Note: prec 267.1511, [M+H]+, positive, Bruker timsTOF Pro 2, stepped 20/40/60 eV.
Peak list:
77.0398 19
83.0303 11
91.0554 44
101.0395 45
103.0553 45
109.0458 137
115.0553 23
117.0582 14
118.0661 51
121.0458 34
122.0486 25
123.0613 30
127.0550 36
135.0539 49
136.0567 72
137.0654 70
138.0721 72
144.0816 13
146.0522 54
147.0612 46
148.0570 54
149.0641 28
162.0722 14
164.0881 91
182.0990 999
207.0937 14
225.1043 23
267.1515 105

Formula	C14H19FN2O2
Smiles	CC(C)NC(=O)N1CCOC(c2cccc(F)c2)C1
